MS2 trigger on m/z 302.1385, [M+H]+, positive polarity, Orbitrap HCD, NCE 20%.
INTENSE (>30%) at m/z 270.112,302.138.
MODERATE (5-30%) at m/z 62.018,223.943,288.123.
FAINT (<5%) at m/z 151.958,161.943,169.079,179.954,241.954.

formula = C17H19NO4
fragments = 288.123 C16H18NO4+, 270.112 C16H16NO3+
smiles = COC(=O)c1c(O)cc(C(C)(C)C)n(-c2ccccc2)c1=O
